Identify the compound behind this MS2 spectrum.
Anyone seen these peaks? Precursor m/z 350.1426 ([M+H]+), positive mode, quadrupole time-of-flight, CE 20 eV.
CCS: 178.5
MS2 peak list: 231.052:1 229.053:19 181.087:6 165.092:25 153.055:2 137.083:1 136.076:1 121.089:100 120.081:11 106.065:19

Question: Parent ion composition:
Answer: C18H24NO4S+
Question: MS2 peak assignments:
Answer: 229.053 C10H13O4S+, 165.092 C10H13O2+, 121.089 C8H11N+, 120.081 C8H10N+, 106.065 C7H8N+
Question: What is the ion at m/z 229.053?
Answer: C10H13O4S+
Question: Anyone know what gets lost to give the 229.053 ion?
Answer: C8H11N
Question: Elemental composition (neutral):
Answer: C18H23NO4S
Question: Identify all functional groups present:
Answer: aniline nitrogen; sulfonamide; benzene ring
Question: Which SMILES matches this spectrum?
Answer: CCOc1ccc(S(=O)(=O)N(CC)c2ccccc2)cc1OCC
